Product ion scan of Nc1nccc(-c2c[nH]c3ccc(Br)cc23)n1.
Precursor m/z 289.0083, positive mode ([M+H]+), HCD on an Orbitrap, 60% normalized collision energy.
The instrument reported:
large: [210.090; 209.082; 169.076]
medium: [193.063]
small: [289.008; 183.079; 141.057]
